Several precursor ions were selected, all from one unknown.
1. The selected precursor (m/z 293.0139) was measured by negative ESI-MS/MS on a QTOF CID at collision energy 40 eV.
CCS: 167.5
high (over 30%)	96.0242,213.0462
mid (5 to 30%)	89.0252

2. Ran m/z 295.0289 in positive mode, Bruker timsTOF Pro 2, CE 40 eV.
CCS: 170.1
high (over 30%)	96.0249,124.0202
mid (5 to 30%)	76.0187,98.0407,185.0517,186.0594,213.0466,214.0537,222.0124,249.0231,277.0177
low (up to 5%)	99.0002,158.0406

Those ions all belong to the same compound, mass 294.0212 from 293.0139 as [M-H]-, 294.0216 from 295.0289 as [M+H]+.
Predicted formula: C13H8ClFN2O3
Annotate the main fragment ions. from the [M+H]+ precursor, 277.0177 C13H7ClFN2O2+; 249.0231 C12H7ClFN2O+; 124.0202 C6H3FNO+; 98.0407 C5H5FN+; 96.0249 C5H3FN+
Annotated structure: O=C(O)c1cc(Cl)cc(NC(=O)c2cncc(F)c2)c1
